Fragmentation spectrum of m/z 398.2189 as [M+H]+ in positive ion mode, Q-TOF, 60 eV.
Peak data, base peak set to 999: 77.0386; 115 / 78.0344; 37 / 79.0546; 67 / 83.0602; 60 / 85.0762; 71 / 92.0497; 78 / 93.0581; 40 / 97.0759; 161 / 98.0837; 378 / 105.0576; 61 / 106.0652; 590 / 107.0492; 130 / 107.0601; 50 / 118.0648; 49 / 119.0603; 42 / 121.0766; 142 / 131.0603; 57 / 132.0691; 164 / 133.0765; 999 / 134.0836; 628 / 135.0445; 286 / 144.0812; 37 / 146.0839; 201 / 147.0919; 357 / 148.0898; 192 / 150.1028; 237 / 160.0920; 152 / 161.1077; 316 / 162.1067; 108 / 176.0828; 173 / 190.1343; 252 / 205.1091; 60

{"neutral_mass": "397.2114", "precursor_ion": "C21H28N5O3+", "fragments": "190.1343 C11H16N3+; 161.1077 C10H13N2+; 147.0919 C9H11N2+; 135.0445 C8H7O2+; 134.0836 C8H10N2+; 133.0765 C8H9N2+; 106.0652 C7H8N+; 98.0837 C5H10N2+", "diagnostic_ions": "135.0445 = methylenedioxybenzyl or methoxybenzoyl", "formula": "C21H27N5O3", "rdbe": "11", "groups": "amide; methoxy; tertiary amine; aniline nitrogen; benzene ring; pyridine; piperazine", "smiles": "COc1cccc(C(=O)NCC(=O)NCc2ccc(N3CCN(C)CC3)nc2)c1"}
